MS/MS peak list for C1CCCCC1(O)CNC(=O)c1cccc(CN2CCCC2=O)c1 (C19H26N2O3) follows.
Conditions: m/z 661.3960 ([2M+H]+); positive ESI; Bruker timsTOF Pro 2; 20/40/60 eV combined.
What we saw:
119.050 2 C8H7O+
202.087 70 C12H12NO2+
219.113 22 C12H15N2O2+
220.097 2
313.192 100 C19H25N2O2+
331.202 80 C19H27N2O3+
Collision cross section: 244.7
